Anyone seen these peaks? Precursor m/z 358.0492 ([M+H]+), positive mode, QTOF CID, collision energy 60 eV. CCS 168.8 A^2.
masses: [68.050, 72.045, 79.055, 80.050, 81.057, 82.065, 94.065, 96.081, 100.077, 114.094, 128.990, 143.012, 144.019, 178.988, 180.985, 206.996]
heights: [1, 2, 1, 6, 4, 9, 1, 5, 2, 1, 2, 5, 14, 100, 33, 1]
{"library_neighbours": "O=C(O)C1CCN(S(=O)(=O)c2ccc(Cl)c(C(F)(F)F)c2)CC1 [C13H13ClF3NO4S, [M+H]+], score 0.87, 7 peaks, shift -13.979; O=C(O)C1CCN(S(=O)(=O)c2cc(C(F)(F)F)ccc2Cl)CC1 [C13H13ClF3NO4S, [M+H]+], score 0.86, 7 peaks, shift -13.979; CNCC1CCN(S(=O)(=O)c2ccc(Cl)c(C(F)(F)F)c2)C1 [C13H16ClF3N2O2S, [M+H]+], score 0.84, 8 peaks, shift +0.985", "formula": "C13H15ClF3NO3S", "groups": "alcohol, sulfonamide, benzene ring, pyrrolidine, trifluoromethyl, aryl chloride", "smiles": "CC1CN(S(=O)(=O)c2ccc(C(F)(F)F)cc2Cl)CC1CO"}
